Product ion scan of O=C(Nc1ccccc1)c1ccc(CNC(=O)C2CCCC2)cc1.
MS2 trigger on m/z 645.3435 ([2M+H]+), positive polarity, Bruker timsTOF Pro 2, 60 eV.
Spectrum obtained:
97.0653:3%
182.0968:30%
198.0919:11%
204.1387:4%
210.0917:100%
230.1180:26%
323.1757:38%
Collision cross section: 252.1
